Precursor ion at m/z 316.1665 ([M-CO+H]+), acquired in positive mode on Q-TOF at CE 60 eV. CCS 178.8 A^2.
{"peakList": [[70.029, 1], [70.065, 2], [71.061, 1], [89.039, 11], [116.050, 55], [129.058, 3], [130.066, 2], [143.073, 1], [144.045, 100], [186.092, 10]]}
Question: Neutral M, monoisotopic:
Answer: 343.1532
Question: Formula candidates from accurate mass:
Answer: C19H17N7 (-1.2 ppm), C10H23ClFN7O3 (+1.9 ppm), C18H21N3O4 (+2.7 ppm), C16H26FN3S2 (-3.1 ppm); 51 CHNOPSFCl formulas within 10 ppm
Question: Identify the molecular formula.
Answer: C18H21N3O4
Question: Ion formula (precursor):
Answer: C17H22N3O3+
Question: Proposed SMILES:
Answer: NC(=O)c1cccc(NC(=O)CCN2C(=O)C3CCCCC3C2=O)c1
Question: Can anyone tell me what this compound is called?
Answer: 3-[3-(1,3-dioxo-octahydro-1H-isoindol-2-yl)propanamido]benzamide
